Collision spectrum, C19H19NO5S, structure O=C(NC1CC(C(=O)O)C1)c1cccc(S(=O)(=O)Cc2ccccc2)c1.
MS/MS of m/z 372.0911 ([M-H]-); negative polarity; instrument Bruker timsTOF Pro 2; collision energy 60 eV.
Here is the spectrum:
strong (>30%): 139.9932 63.9632 76.0325 145.0533 217.0747 173.0844
medium (5-30%): 119.0373 132.0460 123.9983 202.0290 188.0704 155.0153 71.0142 92.0281 172.0767 140.0353
Collision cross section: 182.2
